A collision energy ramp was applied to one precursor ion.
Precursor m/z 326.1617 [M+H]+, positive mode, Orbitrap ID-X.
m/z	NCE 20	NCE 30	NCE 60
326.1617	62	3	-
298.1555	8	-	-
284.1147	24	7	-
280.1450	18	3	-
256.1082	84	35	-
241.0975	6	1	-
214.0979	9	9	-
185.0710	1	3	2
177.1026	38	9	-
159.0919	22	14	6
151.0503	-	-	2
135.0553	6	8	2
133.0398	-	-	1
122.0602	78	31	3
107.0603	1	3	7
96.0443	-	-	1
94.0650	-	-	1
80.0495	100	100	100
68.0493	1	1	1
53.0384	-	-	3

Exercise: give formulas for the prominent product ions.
284.1147 C14H14N5O2+; 122.0602 C7H8NO+; 80.0495 C5H6N+
So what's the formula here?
C17H19N5O2
Structure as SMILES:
CC(C)n1nnc2ccc(NC(=O)CCn3cccc3)cc2c1=O
